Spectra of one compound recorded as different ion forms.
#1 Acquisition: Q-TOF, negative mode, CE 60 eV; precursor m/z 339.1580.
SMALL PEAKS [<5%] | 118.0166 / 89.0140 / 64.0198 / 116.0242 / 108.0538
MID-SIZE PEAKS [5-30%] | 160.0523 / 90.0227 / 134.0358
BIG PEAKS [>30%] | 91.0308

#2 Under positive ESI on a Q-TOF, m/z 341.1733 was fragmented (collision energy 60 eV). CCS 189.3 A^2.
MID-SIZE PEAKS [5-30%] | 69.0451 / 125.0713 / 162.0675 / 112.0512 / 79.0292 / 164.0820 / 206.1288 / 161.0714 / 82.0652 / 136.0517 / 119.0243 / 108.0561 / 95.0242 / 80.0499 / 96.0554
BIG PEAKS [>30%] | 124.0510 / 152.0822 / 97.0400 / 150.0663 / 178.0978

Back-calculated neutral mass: 340.1653 from 339.1580 as [M-H]-, 340.1660 from 341.1733 as [M+H]+.
Best-fit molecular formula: C17H20N6O2. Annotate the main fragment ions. from the [M-H]- precursor, 160.0523 C8H6N3O-, 134.0358 C6H4N3O-, 91.0308 C5H3N2-, 90.0227 C5H2N2-. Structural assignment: CCn1ccnc(N2CCC(NC(=O)c3cc(C#N)c[nH]3)CC2)c1=O. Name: 4-cyano-N-[1-(4-ethyl-3-oxo-3,4-dihydropyrazin-2-yl)piperidin-4-yl]-1H-pyrrole-2-carboxamide.
